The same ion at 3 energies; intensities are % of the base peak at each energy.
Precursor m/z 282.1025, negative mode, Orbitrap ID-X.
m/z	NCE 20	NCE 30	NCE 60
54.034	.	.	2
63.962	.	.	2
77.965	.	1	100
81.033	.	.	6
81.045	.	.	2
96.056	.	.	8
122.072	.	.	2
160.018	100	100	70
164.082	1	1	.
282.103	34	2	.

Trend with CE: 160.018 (C4H6N3O2S-) dominant early, 77.965 (NO2S-) dominant late.
Adduct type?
[M-H]-
Assigned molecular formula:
C11H17N5O2S
What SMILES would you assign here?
Cc1nn(C)c(C)c1CNS(=O)(=O)c1ccnn1C
